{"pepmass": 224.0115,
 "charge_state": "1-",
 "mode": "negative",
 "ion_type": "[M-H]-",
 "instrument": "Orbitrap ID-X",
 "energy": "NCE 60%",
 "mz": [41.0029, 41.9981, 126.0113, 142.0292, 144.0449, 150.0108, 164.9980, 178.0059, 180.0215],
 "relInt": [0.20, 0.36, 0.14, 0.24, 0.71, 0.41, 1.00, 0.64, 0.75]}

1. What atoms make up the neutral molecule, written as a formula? C10H8ClNO3
2. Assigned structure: O=C(O)CC1C(=O)Nc2ccc(Cl)cc21
